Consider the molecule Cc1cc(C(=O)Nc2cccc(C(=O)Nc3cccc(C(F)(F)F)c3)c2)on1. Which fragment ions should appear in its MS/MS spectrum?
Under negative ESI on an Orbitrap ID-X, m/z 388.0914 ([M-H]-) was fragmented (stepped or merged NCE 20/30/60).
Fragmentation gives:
strong (>30%): 305.0532
medium (5-30%): 388.0901 [C19H13F3N3O3-] 186.0166 92.0501 [C6H6N-] 41.9981 [CNO-]
weak (<5%): 166.0106 [C8H2F2NO-] 160.0375 [C7H5F3N-] 41.0029
